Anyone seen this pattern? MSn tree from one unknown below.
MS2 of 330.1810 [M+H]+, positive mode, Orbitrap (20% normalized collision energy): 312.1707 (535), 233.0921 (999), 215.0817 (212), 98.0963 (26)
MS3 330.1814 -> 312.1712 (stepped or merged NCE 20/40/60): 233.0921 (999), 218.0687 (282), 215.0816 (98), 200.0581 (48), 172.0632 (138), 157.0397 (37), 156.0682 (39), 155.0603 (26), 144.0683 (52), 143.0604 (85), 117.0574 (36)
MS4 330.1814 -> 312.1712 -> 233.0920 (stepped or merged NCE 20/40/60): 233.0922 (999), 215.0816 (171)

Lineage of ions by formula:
C18H24N3O3+ -(H2O)-> C18H22N3O2+
So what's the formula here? C18H23N3O3. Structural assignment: COc1ccc(C)cc1-n1ccc(C(=O)N(C)CC(O)C2CC2)n1.
